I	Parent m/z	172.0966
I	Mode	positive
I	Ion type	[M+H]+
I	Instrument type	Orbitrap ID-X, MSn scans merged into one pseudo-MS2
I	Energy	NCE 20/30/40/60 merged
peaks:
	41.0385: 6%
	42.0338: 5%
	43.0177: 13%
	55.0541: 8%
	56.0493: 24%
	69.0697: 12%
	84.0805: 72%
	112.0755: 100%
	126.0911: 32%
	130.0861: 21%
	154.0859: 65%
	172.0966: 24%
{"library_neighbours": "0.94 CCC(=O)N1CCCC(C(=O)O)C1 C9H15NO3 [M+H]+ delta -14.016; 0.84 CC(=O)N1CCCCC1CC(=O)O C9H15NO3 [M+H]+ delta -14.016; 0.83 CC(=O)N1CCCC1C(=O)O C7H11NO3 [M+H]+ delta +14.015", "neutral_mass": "171.0895", "formula": "C8H13NO3", "neutral_losses": "H2O (water) to 154.0859", "smiles": "CC(=O)N1CCCC(C(=O)O)C1"}
